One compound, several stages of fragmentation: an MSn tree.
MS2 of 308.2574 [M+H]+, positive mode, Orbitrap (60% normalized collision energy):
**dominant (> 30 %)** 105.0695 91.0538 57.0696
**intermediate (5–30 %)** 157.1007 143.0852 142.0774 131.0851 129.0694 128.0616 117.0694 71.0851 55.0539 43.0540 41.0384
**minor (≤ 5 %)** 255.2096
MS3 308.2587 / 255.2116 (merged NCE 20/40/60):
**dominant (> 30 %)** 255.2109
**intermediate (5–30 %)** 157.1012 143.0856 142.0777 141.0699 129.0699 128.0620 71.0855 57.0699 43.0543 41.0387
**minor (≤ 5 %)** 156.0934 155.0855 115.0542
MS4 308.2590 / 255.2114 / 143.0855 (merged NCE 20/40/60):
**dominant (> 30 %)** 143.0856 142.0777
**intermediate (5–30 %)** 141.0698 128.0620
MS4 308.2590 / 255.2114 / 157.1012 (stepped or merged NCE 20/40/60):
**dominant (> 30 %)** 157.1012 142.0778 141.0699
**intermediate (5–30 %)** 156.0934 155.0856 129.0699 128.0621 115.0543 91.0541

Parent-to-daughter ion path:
C19H34NO2+, minus H7NO2 gives C19H27+, minus C8H16 gives C11H11+
C19H34NO2+, minus H7NO2 gives C19H27+, minus C7H14 gives C12H13+
Q: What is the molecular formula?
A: C19H33NO2
Q: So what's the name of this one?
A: Fingolimod
Q: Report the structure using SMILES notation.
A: CCCCCCCCc1ccc(CCC(N)(CO)CO)cc1
